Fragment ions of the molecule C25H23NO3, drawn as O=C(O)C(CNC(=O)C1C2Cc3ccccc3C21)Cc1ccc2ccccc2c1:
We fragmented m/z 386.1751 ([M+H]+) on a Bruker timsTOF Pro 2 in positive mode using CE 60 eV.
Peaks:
Abundant (30-100%): 128.0626 [C10H8+]	129.0703 [C10H9+]. Less abundant (5-30%): 127.0547 [C10H7+]	141.0704 [C11H9+]	152.0626 [C12H8+]	157.0654 [C11H9O+]	167.0858 [C13H11+]. Low abundance (0-5%): 165.0704 [C13H9+].
